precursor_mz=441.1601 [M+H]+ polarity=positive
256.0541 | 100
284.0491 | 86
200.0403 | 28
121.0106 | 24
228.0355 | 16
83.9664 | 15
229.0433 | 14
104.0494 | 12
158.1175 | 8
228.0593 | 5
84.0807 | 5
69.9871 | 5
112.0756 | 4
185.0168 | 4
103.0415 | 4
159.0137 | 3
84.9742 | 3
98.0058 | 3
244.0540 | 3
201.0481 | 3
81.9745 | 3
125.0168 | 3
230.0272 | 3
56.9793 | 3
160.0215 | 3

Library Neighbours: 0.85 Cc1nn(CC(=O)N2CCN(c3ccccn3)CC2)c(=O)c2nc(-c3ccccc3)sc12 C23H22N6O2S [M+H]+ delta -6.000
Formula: C22H24N4O4S
Name: ETHYL 1-(2-{7-METHYL-4-OXO-2-PHENYL-4H,5H-[1,3]THIAZOLO[4,5-D]PYRIDAZIN-5-YL}ACETYL)PIPERIDINE-4-CARBOXYLATE
Smiles: CCOC(=O)C1CCN(C(=O)Cn2nc(C)c3sc(-c4ccccc4)nc3c2=O)CC1
Instrument: Orbitrap ID-X, MSn scans merged into one pseudo-MS2
Collision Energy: NCE 15/20/30/40/60 merged
